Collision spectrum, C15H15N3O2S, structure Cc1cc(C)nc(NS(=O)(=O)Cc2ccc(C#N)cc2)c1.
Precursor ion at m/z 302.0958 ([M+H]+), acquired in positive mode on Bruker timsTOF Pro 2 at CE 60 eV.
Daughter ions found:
intense, > 30 %: 89.0389 [C7H5+]	94.0656 [C6H8N+]	95.0731	116.0500 [C8H6N+]	122.0845 [C7H10N2+]
moderate, 5–30 %: 77.0385 [C6H5+]	80.0495
Ion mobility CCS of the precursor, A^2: 163.7
